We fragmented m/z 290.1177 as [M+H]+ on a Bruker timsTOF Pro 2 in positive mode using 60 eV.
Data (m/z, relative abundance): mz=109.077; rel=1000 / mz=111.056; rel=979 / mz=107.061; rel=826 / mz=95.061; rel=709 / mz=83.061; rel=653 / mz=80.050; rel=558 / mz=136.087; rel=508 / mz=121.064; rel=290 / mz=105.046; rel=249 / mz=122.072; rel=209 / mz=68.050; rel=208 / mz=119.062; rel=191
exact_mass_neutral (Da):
289.1096
Precursor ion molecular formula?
C11H20N3O4S+
Product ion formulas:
111.056 C5H7N2O+, 109.077 C6H9N2+, 107.061 C6H7N2+
Give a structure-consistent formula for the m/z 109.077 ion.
C6H9N2+
Which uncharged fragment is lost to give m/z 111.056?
C6H13NO3S
Give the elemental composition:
C11H19N3O4S
Unsaturation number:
4
Predicted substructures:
methoxy; sulfonamide; morpholine; pyrazole
SMILES:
O(C)CCS(=O)(=O)N1CCOC(c2cnn(C)c2)C1
